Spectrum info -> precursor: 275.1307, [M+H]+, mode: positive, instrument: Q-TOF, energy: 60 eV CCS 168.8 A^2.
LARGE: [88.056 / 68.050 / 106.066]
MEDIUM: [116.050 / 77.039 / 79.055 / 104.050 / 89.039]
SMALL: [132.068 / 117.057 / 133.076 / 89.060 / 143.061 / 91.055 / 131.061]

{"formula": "C14H15FN4O", "name": "(2R,4S)-4-fluoro-N-(1-phenyl-1H-pyrazol-4-yl)pyrrolidine-2-carboxamide", "smiles": "O=C(Nc1cnn(-c2ccccc2)c1)C1CC(F)CN1"}
